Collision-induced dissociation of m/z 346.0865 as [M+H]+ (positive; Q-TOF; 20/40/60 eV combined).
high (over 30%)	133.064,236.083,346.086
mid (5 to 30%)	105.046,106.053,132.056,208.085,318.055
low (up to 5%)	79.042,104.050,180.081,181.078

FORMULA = C16H15N3O4S
GROUPS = ester, aniline nitrogen, sulfonamide, benzene ring, pyrazole
SMILES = CCOC(=O)c1ccc(S(=O)(=O)Nc2ccc3cn[nH]c3c2)cc1
